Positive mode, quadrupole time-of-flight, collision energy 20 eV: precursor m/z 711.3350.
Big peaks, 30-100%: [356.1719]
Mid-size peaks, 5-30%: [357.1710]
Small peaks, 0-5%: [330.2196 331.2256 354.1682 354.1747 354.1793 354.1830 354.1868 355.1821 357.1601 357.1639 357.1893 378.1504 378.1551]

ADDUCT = [2M+H]+
FORMULA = C18H21N5O3
